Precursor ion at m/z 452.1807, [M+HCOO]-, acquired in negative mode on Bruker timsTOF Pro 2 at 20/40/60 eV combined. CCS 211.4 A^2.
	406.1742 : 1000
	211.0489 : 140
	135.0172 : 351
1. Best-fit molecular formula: C21H24F3N3O2
2. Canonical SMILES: O=C(NC1CCC2(CCOCC2)CC1)c1cccc(-n2nccc2C(F)(F)F)c1
